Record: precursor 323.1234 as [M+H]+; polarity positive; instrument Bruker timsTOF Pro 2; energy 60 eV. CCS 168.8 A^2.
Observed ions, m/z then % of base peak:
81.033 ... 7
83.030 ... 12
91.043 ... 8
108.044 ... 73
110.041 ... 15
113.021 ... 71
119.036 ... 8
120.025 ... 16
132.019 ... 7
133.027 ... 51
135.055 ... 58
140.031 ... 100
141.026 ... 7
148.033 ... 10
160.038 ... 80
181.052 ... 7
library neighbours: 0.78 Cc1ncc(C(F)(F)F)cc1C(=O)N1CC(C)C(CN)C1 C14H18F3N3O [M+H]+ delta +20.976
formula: C14H13F3N6
fragments: 160.038 C7H5F3N+; 140.031 C7H4F2N+; 135.055 C5H5N5+; 120.025 C7H3FN+; 119.036 C5H3N4+; 113.021 C6H3F2+; 110.041 C6H5FN+
smiles: CCn1cnc2c(NCc3cnccc3C(F)(F)F)ncnc21
